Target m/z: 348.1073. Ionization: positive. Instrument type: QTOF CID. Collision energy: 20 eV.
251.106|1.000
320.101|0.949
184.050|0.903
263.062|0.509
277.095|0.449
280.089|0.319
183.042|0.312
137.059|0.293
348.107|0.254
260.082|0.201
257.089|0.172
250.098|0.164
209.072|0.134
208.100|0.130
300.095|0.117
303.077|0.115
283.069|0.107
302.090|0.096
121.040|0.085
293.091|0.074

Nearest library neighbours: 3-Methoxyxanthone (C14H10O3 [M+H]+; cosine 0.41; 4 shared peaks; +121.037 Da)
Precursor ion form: [M+H]+
Q: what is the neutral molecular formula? C16H12F3N5O
Molecular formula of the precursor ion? C16H13F3N5O+
Major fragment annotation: 183.042 C10H6F3+
Moieties: amide, benzene ring, pyridine, trifluoromethyl
Which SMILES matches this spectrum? O=C(NC1(C(F)(F)F)CCc2ccccc21)c1ccn2nnnc2c1
